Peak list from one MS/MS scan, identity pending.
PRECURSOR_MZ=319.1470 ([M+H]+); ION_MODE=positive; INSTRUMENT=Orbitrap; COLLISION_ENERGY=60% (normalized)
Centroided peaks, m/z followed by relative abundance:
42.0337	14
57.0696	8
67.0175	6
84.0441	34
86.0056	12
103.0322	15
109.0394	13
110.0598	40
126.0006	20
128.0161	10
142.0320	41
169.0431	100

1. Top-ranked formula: C17H22N2O2S
2. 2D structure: c1cc(C(C)(C)C)ccc1OCCSc1nc(=O)cc(C)[nH]1
